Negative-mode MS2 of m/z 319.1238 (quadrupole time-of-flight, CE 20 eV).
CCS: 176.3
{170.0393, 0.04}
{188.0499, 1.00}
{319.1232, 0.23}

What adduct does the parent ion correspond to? [M-H]-. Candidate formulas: C7H22ClFN8OS (+0.3 ppm), C15H20N4O2S (+1.2 ppm), C10H21ClN8S (+3.9 ppm), C12H24N4O2S2 (-9.3 ppm); 47 CHNOPSFCl formulas within 10 ppm. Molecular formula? C15H20N4O2S. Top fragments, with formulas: 188.0499 C6H10N3O2S-; 170.0393 C6H8N3OS-. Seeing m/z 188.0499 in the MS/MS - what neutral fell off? C9H9N. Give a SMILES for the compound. O=S(=O)(NCCCn1cccn1)N1CCc2ccccc2C1.
